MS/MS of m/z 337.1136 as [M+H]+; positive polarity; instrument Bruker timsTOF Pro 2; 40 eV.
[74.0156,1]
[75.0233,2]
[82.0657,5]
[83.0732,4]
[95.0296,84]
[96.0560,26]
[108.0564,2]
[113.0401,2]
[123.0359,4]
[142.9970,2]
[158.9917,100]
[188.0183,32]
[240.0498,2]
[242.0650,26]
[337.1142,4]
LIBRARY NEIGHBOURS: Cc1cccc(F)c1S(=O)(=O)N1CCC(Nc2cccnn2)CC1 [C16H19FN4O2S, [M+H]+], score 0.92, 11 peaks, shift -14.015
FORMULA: C15H17FN4O2S
FRAGMENTS: 188.0183 C7H7FNO2S+, 158.9917 C6H4FO2S+, 95.0296 C6H4F+
SMILES: O=S(=O)(c1cccc(F)c1)N1CCC(Nc2cccnn2)CC1
